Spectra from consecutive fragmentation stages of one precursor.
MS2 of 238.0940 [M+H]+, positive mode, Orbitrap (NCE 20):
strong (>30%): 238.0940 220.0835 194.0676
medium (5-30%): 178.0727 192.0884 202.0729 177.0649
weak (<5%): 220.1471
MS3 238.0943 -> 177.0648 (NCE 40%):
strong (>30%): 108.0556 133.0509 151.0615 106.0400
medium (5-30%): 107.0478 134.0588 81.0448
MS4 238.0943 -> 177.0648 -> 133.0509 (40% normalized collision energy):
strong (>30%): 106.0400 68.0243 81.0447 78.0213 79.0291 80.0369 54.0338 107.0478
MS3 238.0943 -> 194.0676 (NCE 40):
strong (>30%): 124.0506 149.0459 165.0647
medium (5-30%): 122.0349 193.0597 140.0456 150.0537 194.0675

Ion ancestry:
C9H12N5O3+ -(C2H4O)-> C7H8N5O2+
Determine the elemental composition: C9H11N5O3. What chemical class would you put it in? Pterins and derivatives. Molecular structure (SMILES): c1nc2[nH]c(N)nc(=O)c2nc1C(O)C(C)O.
